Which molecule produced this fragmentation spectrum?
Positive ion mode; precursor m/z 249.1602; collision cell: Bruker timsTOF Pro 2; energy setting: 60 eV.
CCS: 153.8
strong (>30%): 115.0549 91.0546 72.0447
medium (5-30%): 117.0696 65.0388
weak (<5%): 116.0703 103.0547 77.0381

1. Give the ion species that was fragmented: [M+H]+
2. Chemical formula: C14H20N2O2
3. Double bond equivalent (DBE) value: 6
4. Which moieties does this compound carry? urea; benzene ring; morpholine
5. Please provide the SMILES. CN(C)C(=O)N1CCOC(Cc2ccccc2)C1
6. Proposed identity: 2-benzyl-N,N-dimethylmorpholine-4-carboxamide
